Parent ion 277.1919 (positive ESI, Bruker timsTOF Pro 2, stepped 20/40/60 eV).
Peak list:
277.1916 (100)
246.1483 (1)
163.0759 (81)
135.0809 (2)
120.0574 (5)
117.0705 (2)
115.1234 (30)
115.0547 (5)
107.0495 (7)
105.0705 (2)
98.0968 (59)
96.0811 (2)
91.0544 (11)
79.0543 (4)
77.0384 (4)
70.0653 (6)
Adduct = [M+H]+
Formula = C16H24N2O2
Name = 2-hydroxy-N-(1-methylpiperidin-4-yl)-5-(propan-2-yl)benzamide
Smiles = CC(C)c1ccc(O)c(C(=O)NC2CCN(C)CC2)c1
